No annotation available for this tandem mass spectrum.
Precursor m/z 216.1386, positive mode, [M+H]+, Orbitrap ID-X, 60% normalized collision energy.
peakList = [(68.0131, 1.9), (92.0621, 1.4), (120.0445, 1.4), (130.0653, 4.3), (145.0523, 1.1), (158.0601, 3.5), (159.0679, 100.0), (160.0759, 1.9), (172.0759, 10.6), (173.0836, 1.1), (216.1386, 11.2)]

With [M+H]+ as the ion type, we get M = 216.1386 - 1.0073 = 215.1313.
A 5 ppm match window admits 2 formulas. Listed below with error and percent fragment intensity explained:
C14H17NO +1.4 ppm, 100%
C11H18FNO2 -3.9 ppm, 3%
Best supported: C14H17NO, mass error +1.4 ppm, RDBE 7.
The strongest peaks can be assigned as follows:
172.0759 C11H10NO+, loss of C3H8
159.0679 C10H9NO+, loss of C4H9
158.0601 C10H8NO+, loss of C4H10
130.0653 C9H8N+, loss of C5H10O
The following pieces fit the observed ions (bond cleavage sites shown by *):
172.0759 *CCc1cc(=O)c2ccccc2[nH]1
159.0679 *Cc1cc(=O)c2ccccc2[nH]1
158.0601 *Cc1cc(=O)c2ccccc2[nH]1
Top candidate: 2-Pentyl-1H-quinolin-4-one, C14H17NO, SMILES CCCCCc1cc(=O)c2ccccc2[nH]1
Assign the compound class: Organoheterocyclic compounds / Quinolines and derivatives
